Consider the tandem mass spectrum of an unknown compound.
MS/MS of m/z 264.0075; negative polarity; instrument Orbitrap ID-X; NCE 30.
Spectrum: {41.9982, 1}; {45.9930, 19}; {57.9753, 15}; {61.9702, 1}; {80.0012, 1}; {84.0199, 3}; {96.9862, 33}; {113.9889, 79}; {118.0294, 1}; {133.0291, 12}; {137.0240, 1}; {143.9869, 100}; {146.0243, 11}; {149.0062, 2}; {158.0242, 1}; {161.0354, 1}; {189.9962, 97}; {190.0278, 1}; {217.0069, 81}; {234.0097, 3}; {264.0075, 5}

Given [M-H]-, one obtains M = 264.0075 + 1.0073 = 265.0148 Da.
Against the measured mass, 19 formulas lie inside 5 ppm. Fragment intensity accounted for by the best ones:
C7H11ClF3NO2S -1.3 ppm, 50%
C5H7F4N3O3S +1.3 ppm, 58%
C9H9ClFNO5 -2.1 ppm, 50%
C10H7N3O4S -3.6 ppm, 100%
C9H10F2NO2PS +3.7 ppm, 35%
C10H7N3O4S was retained as the molecular formula: -3.6 ppm, RDBE 9, best fragment agreement.
What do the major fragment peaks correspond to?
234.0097 C10H6N2O3S-, loss of nitric oxide (NO)
217.0069 C10H5N2O2S-, loss of HNO2
143.9869 C3H2N3O2S-, loss of C7H4O2
113.9889 C3H2N2OS-, loss of C7H4NO3
96.9862 C3HN2S-, loss of C7H5NO4
45.9930 NO2-, loss of C10H6N2O2S
Taken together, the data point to Tizoxanide (C10H7N3O4S; O=C(Nc1ncc([N+](=O)[O-])s1)c1ccccc1O).
